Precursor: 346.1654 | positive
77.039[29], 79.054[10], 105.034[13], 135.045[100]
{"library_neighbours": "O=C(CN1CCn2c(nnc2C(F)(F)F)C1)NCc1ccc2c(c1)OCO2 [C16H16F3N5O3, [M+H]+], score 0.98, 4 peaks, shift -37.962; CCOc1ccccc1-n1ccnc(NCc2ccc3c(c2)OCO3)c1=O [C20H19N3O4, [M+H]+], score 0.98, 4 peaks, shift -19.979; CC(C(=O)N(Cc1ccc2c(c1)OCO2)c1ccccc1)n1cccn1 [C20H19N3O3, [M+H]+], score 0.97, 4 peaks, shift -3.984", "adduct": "[M+H]+", "formula": "C19H23NO5", "precursor_ion": "C19H24NO5+", "fragments": "135.045 C8H7O2+; 105.034 C7H5O+; 79.054 C6H7+; 77.039 C6H5+", "rdbe": "9", "groups": "carboxylic acid, amide, benzene ring", "smiles": "O=C(O)C1CC(C(=O)N(Cc2ccc3c(c2)OCO3)C2CCCC2)C1", "name": "(1s,3s)-3-{[(1,3-dioxaindan-5-yl)methyl](cyclopentyl)carbamoyl}cyclobutane-1-carboxylic acid", "instrument": "Bruker timsTOF Pro 2", "collision_energy": "60 eV", "ccs": "183.6"}
